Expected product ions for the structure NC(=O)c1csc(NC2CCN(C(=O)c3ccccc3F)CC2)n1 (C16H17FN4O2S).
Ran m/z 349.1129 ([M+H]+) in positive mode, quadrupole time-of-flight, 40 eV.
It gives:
strong (>30%): 123.024 [C7H4FO+] 206.098 [C12H13FNO+]
medium (5-30%): 152.051 [C8H7FNO+] 249.013
weak (<5%): 95.030 [C6H4F+] 126.997 [C4H3N2OS+] 146.041 [C9H5FN+] 148.056 [C9H7FN+]
CCS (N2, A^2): 177.0
